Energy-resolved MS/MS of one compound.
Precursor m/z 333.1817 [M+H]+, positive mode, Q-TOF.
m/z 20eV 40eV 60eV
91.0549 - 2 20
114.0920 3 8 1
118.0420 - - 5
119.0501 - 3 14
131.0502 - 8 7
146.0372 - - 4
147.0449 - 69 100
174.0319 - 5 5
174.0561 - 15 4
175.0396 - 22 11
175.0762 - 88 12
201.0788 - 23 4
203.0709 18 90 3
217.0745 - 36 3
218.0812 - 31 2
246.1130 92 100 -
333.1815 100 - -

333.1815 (C18H25N2O4+) rules the low-energy spectrum, and 147.0449 (C9H7O2+) rules the high-energy one.
- Formula: C18H24N2O4
- Structure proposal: CCOc1ccc2c(c1)C=C(C(=O)NCCN1CCOCC1)CO2
